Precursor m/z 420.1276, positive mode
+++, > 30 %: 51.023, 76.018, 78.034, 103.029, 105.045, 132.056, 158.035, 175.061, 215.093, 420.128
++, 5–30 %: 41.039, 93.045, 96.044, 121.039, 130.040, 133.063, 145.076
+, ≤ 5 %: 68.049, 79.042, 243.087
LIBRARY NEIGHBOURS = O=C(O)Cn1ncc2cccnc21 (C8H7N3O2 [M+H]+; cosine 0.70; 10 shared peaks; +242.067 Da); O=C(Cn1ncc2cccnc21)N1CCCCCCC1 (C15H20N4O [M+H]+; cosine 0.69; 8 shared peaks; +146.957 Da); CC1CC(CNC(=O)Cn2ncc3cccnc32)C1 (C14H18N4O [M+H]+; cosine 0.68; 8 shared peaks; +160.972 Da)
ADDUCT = [M+H]+
CANDIDATE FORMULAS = C19H16F3N5O3 (-0.5 ppm), C13H26NO12P (+2.5 ppm), C15H25Cl2F2N3O4 (+3.1 ppm), C12H21F4N7OS2 (+4.3 ppm), C10H24ClFN9O2PS (+4.6 ppm); 94 CHNOPSFCl formulas within 5 ppm
FORMULA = C19H16F3N5O3
FRAGMENTS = 243.087 C12H11N4O2+, 215.093 C11H11N4O+, 175.061 C8H7N4O+, 158.035 C8H4N3O+, 121.039 C6H5N2O+, 78.034 C5H4N+, 76.018 C5H2N+, 41.039 C3H5+
SMILES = O=C(Cn1nc(-c2cccnc2)n(C2CC2)c1=O)Nc1ccc(OC(F)(F)F)cc1
INSTRUMENT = Orbitrap ID-X, MSn scans merged into one pseudo-MS2
COLLISION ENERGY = merged NCE 20/40/45/60
